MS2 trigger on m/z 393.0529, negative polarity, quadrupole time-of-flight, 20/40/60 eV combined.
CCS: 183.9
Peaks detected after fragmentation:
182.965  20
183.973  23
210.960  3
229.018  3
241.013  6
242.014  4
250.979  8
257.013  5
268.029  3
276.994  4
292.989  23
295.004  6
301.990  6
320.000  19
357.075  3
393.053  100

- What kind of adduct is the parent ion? [M-H]-
- Exact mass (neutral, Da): 394.0599
- Which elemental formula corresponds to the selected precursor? C17H15Cl2N4O3-
- List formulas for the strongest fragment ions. 320.000 C14H8Cl2N3O2-; 183.973 C8H4Cl2N-; 182.965 C8H3Cl2N-
- The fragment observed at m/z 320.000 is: C14H8Cl2N3O2-
- Single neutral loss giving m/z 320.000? C3H7NO
- Deduce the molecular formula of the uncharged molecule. C17H16Cl2N4O3
- Rings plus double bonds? 11
- Does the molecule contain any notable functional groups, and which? amide; alcohol; benzene ring; indole; pyrrolidine; aryl chloride
- Output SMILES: CCc1nnc(C2CC(O)CN2C(=O)c2[nH]c3ccc(Cl)cc3c2Cl)o1
- Name: (3R,5R)-1-(3,5-dichloro-1H-indole-2-carbonyl)-5-(5-ethyl-1,3,4-oxadiazol-2-yl)pyrrolidin-3-ol
